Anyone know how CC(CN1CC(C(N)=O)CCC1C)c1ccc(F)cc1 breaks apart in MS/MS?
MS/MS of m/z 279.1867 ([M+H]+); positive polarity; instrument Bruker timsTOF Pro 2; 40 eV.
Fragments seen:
MAJOR [> 30 %]: 109.045 [C7H6F+]
MODERATE [5–30 %]: 98.097 [C6H12N+] / 137.077 [C9H10F+]
MINOR [≤ 5 %]: 126.092 [C7H12NO+] / 234.166 [C15H21FN+] / 262.160 [C16H21FNO+]
CCS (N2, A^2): 161.3
